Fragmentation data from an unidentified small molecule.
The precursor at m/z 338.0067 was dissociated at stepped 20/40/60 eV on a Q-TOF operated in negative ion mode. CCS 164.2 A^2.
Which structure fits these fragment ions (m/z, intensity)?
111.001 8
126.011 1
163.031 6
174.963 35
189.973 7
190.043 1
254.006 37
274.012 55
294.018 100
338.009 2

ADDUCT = [M-H]-
NEUTRAL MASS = 339.0144
NEUTRAL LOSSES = CO2 (carbon dioxide) to 294.018
FORMULA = C12H12ClF2NO4S
RDBE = 6
SMILES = O=C(O)C1CN(S(=O)(=O)c2cccc(Cl)c2)CCC1(F)F
